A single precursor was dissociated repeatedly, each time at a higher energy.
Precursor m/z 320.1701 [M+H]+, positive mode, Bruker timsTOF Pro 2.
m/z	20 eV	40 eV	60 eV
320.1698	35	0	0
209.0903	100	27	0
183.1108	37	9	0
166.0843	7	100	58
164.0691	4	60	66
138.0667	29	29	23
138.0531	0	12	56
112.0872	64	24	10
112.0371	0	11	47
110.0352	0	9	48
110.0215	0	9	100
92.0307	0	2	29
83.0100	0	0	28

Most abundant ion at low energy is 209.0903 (C8H12F3N2O+); at high energy it is 110.0215 (C3H3F3N+).
Fragments	209.0903 C8H12F3N2O+, 183.1108 C7H14F3N2+, 166.0843 C7H11F3N+, 164.0691 C7H9F3N+, 138.0667 C6H8N3O+, 138.0531 C5H7F3N+, 112.0872 C5H10N3+, 112.0371 C3H5F3N+
Formula	C13H20F3N5O
Smiles	C1(CNC(=O)Nc2cnn(CC)c2)CCN(CC(F)(F)F)C1
